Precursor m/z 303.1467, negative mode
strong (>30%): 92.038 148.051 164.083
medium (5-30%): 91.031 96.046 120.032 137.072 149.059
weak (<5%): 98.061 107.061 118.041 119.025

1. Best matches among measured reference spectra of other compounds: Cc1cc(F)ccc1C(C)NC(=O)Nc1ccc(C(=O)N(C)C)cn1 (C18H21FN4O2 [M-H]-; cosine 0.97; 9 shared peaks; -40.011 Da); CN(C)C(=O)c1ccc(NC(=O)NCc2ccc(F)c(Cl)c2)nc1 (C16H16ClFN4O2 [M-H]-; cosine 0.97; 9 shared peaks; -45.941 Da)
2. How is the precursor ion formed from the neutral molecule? [M-H]-
3. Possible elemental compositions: C15H20N4O3 (+1.4 ppm), C12H24ClF3N2O (+3.5 ppm), C10H20F4N4O2 (+5.7 ppm), C14H24O7 (+5.8 ppm), C15H23ClF2N2 (+7.2 ppm); 20 CHNOPSFCl formulas within 10 ppm
4. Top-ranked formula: C15H20N4O3
5. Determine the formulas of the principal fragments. 164.083 C8H10N3O-, 148.051 C7H6N3O-, 120.032 C6H4N2O-, 92.038 C5H4N2-, 91.031 C5H3N2-
6. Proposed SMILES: CCN1CC(C(=O)Nc2ccc(C(=O)N(C)C)cn2)CC1=O
7. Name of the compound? 6-(1-ethyl-5-oxopyrrolidine-3-amido)-N,N-dimethylpyridine-3-carboxamide
8. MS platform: Bruker timsTOF Pro 2
9. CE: 60 eV
10. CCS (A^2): 183.3
